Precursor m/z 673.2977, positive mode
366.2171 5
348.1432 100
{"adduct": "[2M+Na]+", "formula": "C17H19N5O2", "fragments": "348.1432 C17H19N5NaO2+", "instrument": "Bruker timsTOF Pro 2", "collision_energy": "20 eV", "ccs": "263.2"}
